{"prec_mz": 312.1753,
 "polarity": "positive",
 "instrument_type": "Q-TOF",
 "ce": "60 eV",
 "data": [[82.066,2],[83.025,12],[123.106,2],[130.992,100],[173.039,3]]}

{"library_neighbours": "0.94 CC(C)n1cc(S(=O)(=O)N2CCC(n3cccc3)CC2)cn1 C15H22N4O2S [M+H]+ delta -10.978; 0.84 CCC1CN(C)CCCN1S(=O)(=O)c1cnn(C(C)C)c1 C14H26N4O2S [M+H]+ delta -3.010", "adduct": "[M+H]+", "formula": "C15H25N3O2S", "fragments": "130.992 C3H3N2O2S+", "smiles": "CC(C)n1cc(S(=O)(=O)N2CC=C(C(C)(C)C)CC2)cn1"}
